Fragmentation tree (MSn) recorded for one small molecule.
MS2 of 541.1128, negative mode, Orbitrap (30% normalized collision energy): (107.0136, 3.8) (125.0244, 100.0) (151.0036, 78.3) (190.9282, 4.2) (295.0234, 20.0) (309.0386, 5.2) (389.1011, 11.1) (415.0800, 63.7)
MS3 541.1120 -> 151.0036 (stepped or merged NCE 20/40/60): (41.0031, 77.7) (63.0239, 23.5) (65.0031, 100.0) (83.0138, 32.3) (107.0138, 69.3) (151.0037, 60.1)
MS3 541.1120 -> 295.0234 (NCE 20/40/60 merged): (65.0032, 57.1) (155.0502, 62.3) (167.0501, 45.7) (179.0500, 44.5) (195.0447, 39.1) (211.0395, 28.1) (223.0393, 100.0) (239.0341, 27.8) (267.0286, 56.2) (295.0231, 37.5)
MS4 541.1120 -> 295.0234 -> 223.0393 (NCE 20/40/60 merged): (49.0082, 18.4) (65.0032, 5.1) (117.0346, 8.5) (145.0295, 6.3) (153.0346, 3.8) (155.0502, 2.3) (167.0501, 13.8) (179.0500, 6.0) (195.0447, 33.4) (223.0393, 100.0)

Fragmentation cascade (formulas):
C30H21O10- -(C23H18O6)-> C7H3O4-
C30H21O10- -(C14H14O4)-> C16H7O6- -(C2O3)-> C14H7O3-
Ion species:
[M-H]-
Which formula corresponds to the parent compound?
C30H22O10
State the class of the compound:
Phenylpropanoids and polyketides > Flavonoids > Biflavonoids and polyflavonoids
Anyone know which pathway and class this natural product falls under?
Shikimates and Phenylpropanoids / Flavonoids / Flavanones
In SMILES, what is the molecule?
O=C1CC(c2ccc(O)cc2)Oc2c1c(O)cc(O)c2C1C(=O)c2c(O)cc(O)cc2OC1c1ccc(O)cc1
